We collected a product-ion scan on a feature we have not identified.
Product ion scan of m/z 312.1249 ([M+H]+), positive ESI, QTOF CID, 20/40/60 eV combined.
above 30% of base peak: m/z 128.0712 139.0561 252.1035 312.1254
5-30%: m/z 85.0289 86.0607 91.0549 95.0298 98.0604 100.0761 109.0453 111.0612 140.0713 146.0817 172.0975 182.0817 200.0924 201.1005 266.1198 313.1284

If [M+H]+ is correct, the neutral compound is 312.1249 - 1.0073 = 311.1176 Da.
Formula: C15H18FNO5, +2.3 ppm, RDBE 7 (one of 36 candidates at 10 ppm).
Fragment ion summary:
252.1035 C13H15FNO3+, loss of acetic acid (C2H4O2)
139.0561 C8H8FO+, loss of C7H11NO4
128.0712 C6H10NO2+, loss of C9H9FO3
95.0298 C6H4F+, loss of C9H15NO5
86.0607 C4H8NO+, loss of C11H11FO4
Each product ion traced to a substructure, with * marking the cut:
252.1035 *C1CN(C(=O)C(C)Oc2cccc(F)c2)CCO1
139.0561 *C(C)Oc1cccc(F)c1
95.0298 *c1cccc(F)c1
86.0607 *C1CN(*)CCO1
Confirmed: CC(Oc1cccc(F)c1)C(=O)N1CCOC(CC(=O)O)C1 (C15H18FNO5).
